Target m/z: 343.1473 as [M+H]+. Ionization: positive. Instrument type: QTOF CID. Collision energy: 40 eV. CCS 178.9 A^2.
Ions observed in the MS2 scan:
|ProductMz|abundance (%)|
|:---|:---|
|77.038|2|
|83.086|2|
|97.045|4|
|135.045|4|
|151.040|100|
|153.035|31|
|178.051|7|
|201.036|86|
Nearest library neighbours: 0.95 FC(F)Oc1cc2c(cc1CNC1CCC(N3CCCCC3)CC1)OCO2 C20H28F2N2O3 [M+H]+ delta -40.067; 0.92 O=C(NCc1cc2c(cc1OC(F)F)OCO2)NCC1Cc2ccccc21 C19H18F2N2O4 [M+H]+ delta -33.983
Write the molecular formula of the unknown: C16H20F2N2O4
Annotate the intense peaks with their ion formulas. 201.036 C9H7F2O3+; 151.040 C8H7O3+
Substructure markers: 77.038 = phenyl
Annotation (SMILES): FC(F)Oc1cc2c(cc1CNC(=O)NC1CCCCC1)OCO2
